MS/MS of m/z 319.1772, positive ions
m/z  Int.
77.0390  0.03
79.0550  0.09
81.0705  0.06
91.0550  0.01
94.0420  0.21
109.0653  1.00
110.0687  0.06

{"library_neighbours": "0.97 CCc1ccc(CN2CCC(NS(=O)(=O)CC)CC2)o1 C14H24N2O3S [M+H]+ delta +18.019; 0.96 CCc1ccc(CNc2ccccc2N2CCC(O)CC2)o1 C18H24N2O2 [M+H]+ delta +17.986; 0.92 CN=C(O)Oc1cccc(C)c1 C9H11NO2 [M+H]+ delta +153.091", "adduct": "[M+H]+", "neutral_mass": "318.1692", "formula": "C16H22N4O3", "precursor_ion": "C16H23N4O3+", "smiles": "C1CC(n2cc(C(=O)OC)nn2)CCN1Cc1ccc(CC)o1", "name": "methyl 1-{1-[(5-ethylfuran-2-yl)methyl]piperidin-4-yl}-1H-1,2,3-triazole-4-carboxylate", "instrument": "Bruker timsTOF Pro 2", "collision_energy": "60 eV", "ccs": "267.4"}
